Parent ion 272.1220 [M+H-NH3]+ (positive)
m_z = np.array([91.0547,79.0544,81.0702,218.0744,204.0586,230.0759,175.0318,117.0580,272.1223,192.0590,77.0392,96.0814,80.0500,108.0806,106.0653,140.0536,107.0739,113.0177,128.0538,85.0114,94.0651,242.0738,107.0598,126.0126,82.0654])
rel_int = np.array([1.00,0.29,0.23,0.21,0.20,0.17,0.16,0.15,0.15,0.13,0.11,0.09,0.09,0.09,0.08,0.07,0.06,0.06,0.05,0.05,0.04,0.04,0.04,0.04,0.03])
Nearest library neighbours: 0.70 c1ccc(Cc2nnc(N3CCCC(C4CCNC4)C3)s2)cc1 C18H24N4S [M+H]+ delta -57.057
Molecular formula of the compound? C15H20N4S
Which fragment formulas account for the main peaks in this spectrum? 91.0547 C7H7+, 81.0702 C6H9+, 79.0544 C6H7+
Notable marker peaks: 91.0547 = benzyl/tropylium; 77.0392 = phenyl
Note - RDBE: 8
Which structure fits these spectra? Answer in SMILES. N1(c2nnc(Cc3ccccc3)s2)CC(CN)CC1C
Which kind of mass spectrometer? Bruker timsTOF Pro 2
CE: 40 eV
Collision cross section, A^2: 164.2
